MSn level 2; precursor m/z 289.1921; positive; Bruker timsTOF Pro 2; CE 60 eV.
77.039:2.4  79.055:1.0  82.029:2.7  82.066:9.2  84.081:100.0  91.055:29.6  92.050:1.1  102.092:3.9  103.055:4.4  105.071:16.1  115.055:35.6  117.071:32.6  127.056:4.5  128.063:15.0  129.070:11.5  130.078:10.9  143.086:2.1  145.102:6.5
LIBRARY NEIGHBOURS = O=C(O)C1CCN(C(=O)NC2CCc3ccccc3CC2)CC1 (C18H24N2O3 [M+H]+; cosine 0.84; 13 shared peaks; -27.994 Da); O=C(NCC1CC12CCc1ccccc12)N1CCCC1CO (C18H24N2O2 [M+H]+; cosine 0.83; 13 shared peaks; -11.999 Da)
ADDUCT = [M+H]+
NEUTRAL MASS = 288.1838
FORMULA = C17H24N2O2
DIAGNOSTIC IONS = 91.055 = benzyl/tropylium, 84.081 = tetrahydropyridinium (piperidine type)
RDBE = 7
SMILES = O=C(NCCC1Cc2ccccc2C1)N1CCCC(O)C1
